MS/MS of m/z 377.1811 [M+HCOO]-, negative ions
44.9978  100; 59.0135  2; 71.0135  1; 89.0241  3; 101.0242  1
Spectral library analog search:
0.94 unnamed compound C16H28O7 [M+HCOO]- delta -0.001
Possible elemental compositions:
C16H28O7 (-1.8 ppm), C9H25FN6O6 (+2.8 ppm), C14H28ClF3N2O (-4.0 ppm); 15 CHNOPSFCl formulas within 5 ppm
Which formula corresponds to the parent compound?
C16H28O7
Assign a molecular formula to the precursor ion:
C17H29O9-
RDB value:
3
Can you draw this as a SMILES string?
OC1C(O)C(CO)OC(OC2(C(C)C)CC=C(CO)CC2)C1O
Which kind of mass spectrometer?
Orbitrap ID-X
CE:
30% (normalized)
